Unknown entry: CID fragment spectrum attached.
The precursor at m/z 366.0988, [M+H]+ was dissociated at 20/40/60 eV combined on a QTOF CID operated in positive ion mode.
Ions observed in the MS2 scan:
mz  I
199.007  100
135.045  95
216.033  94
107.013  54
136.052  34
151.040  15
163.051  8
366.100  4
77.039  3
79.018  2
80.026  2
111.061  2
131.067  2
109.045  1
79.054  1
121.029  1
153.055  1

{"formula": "C15H18F3NO4S", "groups": "sulfonamide, benzene ring, trifluoromethyl", "smiles": "O=S(=O)(NC1CCC(C(F)(F)F)CC1)c1ccc2c(c1)OCCO2"}
